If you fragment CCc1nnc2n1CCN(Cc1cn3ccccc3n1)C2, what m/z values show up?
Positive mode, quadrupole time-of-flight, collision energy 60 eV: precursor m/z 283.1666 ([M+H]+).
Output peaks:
DOMINANT	78.034; 105.045 [C6H5N2+]; 131.061 [C8H7N2+]
INTERMEDIATE	96.056 [C4H6N3+]; 110.071 [C5H8N3+]; 124.087 [C6H10N3+]; 137.083 [C6H9N4+]; 151.098 [C7H11N4+]
CCS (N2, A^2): 159.7
